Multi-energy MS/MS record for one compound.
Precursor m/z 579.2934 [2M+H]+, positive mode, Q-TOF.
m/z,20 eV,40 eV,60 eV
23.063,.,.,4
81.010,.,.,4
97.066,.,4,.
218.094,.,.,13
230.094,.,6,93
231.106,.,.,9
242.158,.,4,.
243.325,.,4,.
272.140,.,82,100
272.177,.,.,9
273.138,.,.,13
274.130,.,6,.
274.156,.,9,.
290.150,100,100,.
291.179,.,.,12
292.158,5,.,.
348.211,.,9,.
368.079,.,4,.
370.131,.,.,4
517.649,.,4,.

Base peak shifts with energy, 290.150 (C15H20N3O3+) first, then 272.140 (C15H18N3O2+) at the top of the ramp.
Formula: C15H19N3O3
Smiles: NC12CCC1CN(C(=O)c1coc3c1C(=O)NCCC3)C2
